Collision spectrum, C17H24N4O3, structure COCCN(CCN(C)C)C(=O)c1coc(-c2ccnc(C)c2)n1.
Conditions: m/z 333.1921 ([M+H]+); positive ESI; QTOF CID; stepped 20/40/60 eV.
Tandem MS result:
288.1362 (100, C15H18N3O3+), 230.0934 (15, C12H12N3O2+), 187.0525 (12), 333.1935 (11, C17H25N4O3+), 131.0614 (10, C8H7N2+), 186.0672 (8, C10H8N3O+), 159.0568 (4, C9H7N2O+), 104.0505 (2)
CCS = 185.4
